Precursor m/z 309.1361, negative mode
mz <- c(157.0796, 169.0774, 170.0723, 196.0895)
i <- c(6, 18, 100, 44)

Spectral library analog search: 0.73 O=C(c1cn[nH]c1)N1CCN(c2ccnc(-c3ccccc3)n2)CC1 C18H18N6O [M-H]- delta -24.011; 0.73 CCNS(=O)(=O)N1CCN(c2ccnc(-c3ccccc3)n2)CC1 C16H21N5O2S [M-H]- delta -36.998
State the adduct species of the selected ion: [M-H]-
Deduce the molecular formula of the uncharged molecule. C17H18N4O2
Proposed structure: CC(C)N1C(=O)CC(Nc2ccnc(-c3ccccc3)n2)C1=O
Instrument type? Bruker timsTOF Pro 2
Collision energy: 60 eV
Collision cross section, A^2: 186.6
